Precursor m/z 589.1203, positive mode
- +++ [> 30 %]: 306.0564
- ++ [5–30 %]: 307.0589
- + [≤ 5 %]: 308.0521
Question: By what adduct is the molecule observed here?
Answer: [2M+Na]+
Question: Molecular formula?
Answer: C16H13NO2S
Question: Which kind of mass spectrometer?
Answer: Bruker timsTOF Pro 2
Question: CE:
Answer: 40 eV
Question: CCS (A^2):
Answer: 228.6
